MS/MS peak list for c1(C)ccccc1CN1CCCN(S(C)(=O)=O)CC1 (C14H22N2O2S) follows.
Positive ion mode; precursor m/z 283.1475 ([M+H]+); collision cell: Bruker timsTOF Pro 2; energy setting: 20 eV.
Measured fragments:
| m/z | rel. int. | ion |
|---|---|---|
| 98.0846 | 7 | C5H10N2+ |
| 105.0702 | 88 | C8H9+ |
| 177.0700 | 7 |  |
| 283.1480 | 100 | C14H23N2O2S+ |
